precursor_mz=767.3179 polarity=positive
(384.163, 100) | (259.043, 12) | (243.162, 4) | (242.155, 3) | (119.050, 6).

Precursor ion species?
[2M+H]+
Give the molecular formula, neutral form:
C22H25NO3S
Major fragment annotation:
384.163 C22H26NO3S+; 259.043 C14H11O3S+; 242.155 C16H20NO+; 119.050 C8H7O+
Structure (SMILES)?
O=C(c1cccc(CS(=O)(=O)c2ccccc2)c1)N1CCCC1C1CCC1
MS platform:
Bruker timsTOF Pro 2
CE:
20/40/60 eV combined
CCS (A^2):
271.7
